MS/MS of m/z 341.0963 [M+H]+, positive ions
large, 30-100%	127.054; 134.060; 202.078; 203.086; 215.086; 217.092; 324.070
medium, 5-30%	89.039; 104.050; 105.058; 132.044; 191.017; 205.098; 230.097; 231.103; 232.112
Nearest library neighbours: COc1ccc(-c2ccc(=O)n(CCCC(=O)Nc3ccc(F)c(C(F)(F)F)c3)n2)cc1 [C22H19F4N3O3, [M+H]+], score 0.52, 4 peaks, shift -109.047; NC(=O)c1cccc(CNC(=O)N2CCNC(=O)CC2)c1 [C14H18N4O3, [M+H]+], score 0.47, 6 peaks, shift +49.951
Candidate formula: C18H16N2O3S
The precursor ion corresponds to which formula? C18H17N2O3S+
SMILES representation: NC(=O)c1cccc(CNS(=O)(=O)c2cccc3ccccc23)c1
MS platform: Bruker timsTOF Pro 2
Collision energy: 40 eV
Collision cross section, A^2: 178.1
